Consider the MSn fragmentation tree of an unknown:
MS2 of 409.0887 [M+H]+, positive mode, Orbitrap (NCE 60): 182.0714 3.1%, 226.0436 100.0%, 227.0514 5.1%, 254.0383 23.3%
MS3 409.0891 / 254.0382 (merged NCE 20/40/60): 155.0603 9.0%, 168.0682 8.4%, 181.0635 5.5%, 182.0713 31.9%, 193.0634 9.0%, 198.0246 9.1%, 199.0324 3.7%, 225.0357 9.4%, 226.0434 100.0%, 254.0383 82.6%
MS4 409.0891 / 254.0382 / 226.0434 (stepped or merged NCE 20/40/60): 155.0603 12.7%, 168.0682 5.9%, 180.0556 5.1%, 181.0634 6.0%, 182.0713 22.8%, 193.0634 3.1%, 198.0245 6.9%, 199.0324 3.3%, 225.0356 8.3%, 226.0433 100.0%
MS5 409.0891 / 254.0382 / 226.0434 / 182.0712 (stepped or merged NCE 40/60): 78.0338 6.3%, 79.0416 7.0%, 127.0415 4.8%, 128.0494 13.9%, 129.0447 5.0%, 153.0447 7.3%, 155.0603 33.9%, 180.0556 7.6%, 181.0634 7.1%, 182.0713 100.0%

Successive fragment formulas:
C21H18ClN4OS+, minus C8H10ClN gives C13H8N3OS+, minus CO gives C12H8N3S+, minus CS gives C11H8N3+
{"formula": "C21H17ClN4OS", "smiles": "c12ccc(-c3ccncc3)nc1sc(C(=O)NCCc1ccc(Cl)cc1)c2N", "name": "3-amino-N-[2-(4-chlorophenyl)ethyl]-6-pyridin-4-ylthieno[2,3-b]pyridine-2-carboxamide"}
